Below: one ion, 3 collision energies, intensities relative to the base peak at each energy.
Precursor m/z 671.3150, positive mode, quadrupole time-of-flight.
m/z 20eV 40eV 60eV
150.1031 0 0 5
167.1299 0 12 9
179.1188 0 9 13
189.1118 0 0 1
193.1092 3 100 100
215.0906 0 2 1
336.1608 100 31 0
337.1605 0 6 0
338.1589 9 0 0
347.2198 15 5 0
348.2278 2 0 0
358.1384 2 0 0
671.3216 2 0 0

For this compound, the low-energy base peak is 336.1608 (C14H22N7OS+) and the high-energy base peak is 193.1092 (C9H13N4O+).
Ion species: [2M+H]+
Fragmentation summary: 336.1608 C14H22N7OS+; 193.1092 C9H13N4O+; 167.1299 C8H15N4+
From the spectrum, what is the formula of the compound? C14H21N7OS
Connectivity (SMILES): CCCc1nnc(NC(=O)NCc2nnc3n2CCCCC3)s1
What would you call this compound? 3-(5-propyl-1,3,4-thiadiazol-2-yl)-1-({5H,6H,7H,8H,9H-[1,2,4]triazolo[4,3-a]azepin-3-yl}methyl)urea
